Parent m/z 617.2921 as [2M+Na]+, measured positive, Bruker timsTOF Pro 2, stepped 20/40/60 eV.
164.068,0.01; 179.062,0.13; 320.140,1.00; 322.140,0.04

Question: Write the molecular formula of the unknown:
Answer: C14H23N3O2S
Question: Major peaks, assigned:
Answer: 320.140 C14H23N3NaO2S+, 179.062 C7H12N2NaS+
Question: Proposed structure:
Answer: CC(C)(C)c1cnc(NC(=O)NC2CC(O)C2(C)C)s1
